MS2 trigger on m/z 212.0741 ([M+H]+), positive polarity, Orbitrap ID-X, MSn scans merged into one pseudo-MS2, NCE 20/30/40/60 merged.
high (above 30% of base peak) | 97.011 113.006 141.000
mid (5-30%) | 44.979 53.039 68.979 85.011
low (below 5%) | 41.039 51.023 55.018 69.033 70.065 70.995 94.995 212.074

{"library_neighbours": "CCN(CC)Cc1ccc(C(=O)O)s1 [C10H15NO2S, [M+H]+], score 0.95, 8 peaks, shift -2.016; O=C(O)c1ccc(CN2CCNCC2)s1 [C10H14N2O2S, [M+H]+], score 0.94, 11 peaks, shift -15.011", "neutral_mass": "211.0667", "formula": "C10H13NO2S", "fragments": "141.000 C6H5O2S+, 113.006 C5H5OS+, 97.011 C5H5S+, 85.011 C4H5S+, 53.039 C4H5+", "neutral_losses": "C4H9N (pyrrolidine) to 141.000", "smiles": "C1CCCN1Cc1ccc(C(=O)O)s1"}
